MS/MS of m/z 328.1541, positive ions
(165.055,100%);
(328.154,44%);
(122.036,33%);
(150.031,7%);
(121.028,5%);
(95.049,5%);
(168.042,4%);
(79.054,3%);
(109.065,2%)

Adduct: [M+H]+
Formula: C19H21NO4
Smiles: COc1cccc(C(=O)NCC2Cc3ccccc3CO2)c1OC
Instrument: Orbitrap ID-X
Collision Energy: NCE 15/20/30/60 merged
